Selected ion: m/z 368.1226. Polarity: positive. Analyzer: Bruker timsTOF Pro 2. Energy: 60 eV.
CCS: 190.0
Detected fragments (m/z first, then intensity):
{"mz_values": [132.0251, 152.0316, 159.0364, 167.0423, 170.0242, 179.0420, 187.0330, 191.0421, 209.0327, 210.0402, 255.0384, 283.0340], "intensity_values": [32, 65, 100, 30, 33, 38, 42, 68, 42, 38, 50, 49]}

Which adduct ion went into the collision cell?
[M+H]+
Chemical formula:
C17H16F3N3O3
Propose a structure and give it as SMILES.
CCOC(=O)c1cnn(-c2ccc(C(=O)NC3CC3)cc2)c1C(F)(F)F
